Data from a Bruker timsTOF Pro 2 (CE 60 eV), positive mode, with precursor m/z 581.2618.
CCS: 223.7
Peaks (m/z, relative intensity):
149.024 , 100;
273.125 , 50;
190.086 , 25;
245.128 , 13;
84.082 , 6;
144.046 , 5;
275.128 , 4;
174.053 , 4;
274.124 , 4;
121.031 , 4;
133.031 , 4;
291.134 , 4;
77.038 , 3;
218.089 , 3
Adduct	[2M+H]+
Formula	C15H18N2O4
Smiles	CCN1CCCN(C(=O)c2cccc(C(=O)O)c2)CC1=O
